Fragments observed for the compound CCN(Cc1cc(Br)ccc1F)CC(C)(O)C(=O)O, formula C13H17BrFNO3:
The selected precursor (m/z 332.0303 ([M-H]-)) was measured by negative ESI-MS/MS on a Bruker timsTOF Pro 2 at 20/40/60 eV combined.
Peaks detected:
masses = [78.920,85.029,128.072,130.050,186.956,268.033,294.013,332.031]
heights = [658,28,282,48,130,65,60,999]
